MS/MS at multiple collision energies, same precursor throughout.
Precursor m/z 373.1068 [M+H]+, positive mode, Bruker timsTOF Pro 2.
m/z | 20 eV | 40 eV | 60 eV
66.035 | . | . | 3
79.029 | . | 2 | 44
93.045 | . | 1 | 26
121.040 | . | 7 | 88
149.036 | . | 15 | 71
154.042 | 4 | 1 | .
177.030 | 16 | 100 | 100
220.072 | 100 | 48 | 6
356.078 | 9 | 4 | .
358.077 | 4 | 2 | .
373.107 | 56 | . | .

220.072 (C10H10N3O3+) is most intense at low collision energy but is overtaken by 177.030 (C8H5N2O3+) at high collision energy.
Question: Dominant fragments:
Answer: 220.072 C10H10N3O3+; 177.030 C8H5N2O3+; 121.040 C6H5N2O+; 93.045 C5H5N2+; 79.029 C4H3N2+
Question: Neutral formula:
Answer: C18H17ClN4O3
Question: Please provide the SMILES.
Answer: O=C1COc2ncc(C(=O)N3CCNC(c4ccccc4Cl)C3)cc2N1
